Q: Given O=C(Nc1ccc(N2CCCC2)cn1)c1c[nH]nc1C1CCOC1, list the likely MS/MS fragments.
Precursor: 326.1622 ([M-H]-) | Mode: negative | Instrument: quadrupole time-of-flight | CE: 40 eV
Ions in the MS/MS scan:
strong (>30%): 137.072 [C7H9N2O-]
medium (5-30%): 107.050 107.060 [C6H7N2-] 133.069
Ion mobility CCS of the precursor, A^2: 191.1
